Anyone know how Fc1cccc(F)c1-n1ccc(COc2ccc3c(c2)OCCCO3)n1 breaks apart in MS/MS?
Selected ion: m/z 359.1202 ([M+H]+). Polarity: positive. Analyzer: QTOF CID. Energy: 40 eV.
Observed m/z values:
low abundance, <5%: [173.052 / 164.033]
less abundant, 5-30%: [140.031 / 153.040 / 166.047]
abundant, >30%: [193.058 [C10H7F2N2+]]
CCS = 182.8
